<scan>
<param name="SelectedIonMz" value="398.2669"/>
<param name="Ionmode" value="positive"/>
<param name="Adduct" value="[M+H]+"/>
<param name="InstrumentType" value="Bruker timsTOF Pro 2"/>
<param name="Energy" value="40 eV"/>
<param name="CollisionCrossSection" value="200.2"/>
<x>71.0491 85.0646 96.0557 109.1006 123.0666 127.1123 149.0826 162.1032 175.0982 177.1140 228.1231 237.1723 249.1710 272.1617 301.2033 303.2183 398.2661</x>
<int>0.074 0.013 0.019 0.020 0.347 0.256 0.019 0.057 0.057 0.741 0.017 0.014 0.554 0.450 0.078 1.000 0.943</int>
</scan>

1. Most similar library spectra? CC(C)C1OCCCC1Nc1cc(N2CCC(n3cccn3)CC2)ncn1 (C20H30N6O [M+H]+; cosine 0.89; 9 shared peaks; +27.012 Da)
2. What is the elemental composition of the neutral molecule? C21H31N7O
3. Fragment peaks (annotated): 303.2183 C17H27N4O+, 301.2033 C17H25N4O+, 272.1617 C13H18N7+, 249.1710 C13H21N4O+, 177.1140 C9H13N4+, 127.1123 C8H15O+, 123.0666 C5H7N4+, 71.0491 C4H7O+
4. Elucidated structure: CC(C)C1OCCCC1Nc1cc(N2CCC(Nc3cccnn3)CC2)ncn1
